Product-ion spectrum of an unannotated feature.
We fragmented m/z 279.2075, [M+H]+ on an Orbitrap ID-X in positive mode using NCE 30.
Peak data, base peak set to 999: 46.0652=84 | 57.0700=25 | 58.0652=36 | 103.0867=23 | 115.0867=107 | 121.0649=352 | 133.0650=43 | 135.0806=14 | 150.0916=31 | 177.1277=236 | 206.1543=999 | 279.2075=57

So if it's [M+H]+, the molecule itself is 279.2075 - 1.0073 = 278.2002 Da.
Entry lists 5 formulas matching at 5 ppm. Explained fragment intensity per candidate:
C9H26N8S +0.4 ppm, 7%
C13H27FN2O3 -1.2 ppm, 14%
C16H26N2O2 +2.9 ppm, 100%
C16H26N2O2 was retained as the molecular formula: +2.9 ppm, RDBE 5, best fragment agreement.
Assign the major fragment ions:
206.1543 C13H20NO+, loss of C3H7NO
177.1277 C12H17O+, loss of C4H10N2O
150.0916 C9H12NO+, loss of C7H15NO
133.0650 C9H9O+, loss of C7H18N2O
121.0649 C8H9O+, loss of C8H18N2O
115.0867 C5H11N2O+, loss of C11H16O
58.0652 C3H8N+, loss of C13H19NO2
46.0652 C2H8N+, loss of C14H19NO2
Each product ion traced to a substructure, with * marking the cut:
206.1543 *CNCCc1cccc(OCCCC)c1
177.1277 *CCc1cccc(OCCCC)c1
115.0867 *CNCC(=O)N(C)C
58.0652 *CCNC*
The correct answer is Evenamide, C16H26N2O2, SMILES CCCCOc1cccc(CCNCC(=O)N(C)C)c1.
